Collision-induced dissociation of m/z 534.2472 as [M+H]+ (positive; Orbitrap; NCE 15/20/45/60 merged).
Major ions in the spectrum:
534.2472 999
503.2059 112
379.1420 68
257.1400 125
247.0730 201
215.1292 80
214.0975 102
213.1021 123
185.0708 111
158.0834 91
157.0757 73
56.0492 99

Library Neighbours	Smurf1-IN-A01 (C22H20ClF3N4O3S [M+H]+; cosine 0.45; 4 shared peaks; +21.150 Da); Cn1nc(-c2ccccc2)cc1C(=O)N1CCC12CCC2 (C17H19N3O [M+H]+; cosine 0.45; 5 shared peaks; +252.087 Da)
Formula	C30H30F3N5O
Groups	amide; secondary amine; aniline nitrogen; benzene ring; piperazine; pyrazole; trifluoromethyl
Smiles	CNC(=O)CCc1cc(-c2ccc(-c3ccc(C(F)(F)F)cc3)cc2)nn1-c1ccc(N2CCNCC2)cc1
Name	ILK-IN-2
